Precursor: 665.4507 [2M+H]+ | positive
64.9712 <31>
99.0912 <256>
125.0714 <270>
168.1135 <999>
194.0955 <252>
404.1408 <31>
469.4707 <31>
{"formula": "C18H28N4O2", "precursor_ion": "C36H57N8O4+", "fragments": "168.1135 C8H14N3O+; 125.0714 C6H9N2O+; 99.0912 C5H11N2+", "rdbe": "7", "smiles": "O=C(NC1CCCC(C2CC2)C1)N1CCN(Cc2ccon2)CC1", "instrument": "Bruker timsTOF Pro 2", "collision_energy": "60 eV", "ccs": "266.7"}
